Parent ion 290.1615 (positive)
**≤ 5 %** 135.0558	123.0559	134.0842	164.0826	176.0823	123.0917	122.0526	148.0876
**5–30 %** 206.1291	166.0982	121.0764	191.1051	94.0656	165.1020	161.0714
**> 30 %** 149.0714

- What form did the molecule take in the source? [M+H]+
- Which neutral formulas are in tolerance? C14H19N5O2 (+1.2 ppm), C11H20FN5O3 (-2.7 ppm), C14H27NOS2 (+2.8 ppm), C9H20ClN9 (+4.2 ppm); 12 CHNOPSFCl formulas within 10 ppm
- Molecular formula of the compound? C14H19N5O2
- Which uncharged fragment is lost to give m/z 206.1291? C3H4N2O
- Identify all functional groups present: amide, pyridine
- Report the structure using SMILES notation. Cc1nc(C(C)(C)NC(=O)c2ccc(N(C)C)nc2)no1
- Instrument: Bruker timsTOF Pro 2
- Collision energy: 40 eV
- Collision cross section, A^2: 176.9
